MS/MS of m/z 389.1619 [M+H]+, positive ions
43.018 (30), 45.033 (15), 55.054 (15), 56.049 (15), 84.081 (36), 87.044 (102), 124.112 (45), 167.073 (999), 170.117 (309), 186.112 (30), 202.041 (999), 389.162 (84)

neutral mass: 388.1554
candidate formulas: C21H25ClN2O3 (-1.9 ppm), C14H30ClN2O6P (+4.2 ppm), C10H20F4N10S (+4.4 ppm); 58 CHNOPSFCl formulas within 5 ppm
formula: C21H25ClN2O3
fragments: 202.041 C12H9ClN+; 170.117 C9H16NO2+; 167.073 C12H9N+; 124.112 C8H14N+; 87.044 C4H7O2+
diagnostic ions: 84.081 = tetrahydropyridinium (piperidine type)
rdbe: 10
class: Benzene and substituted derivatives / Benzylethers
name: Bepotastine
smiles: O=C(O)CCCN1CCC(OC(c2ccc(Cl)cc2)c2ccccn2)CC1
instrument: Orbitrap ID-X
collision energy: merged NCE 20/30/60
